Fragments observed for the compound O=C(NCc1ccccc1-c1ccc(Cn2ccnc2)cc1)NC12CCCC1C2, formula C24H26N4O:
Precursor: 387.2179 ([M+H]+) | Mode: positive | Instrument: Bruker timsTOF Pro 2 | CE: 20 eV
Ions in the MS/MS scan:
peak_list:
  96.0811: 20
  179.0857: 10
  196.1125: 6
  222.0915: 7
  264.1499: 18
  290.1292: 22
  319.1810: 32
  387.2188: 100
Ion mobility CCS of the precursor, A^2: 194.7
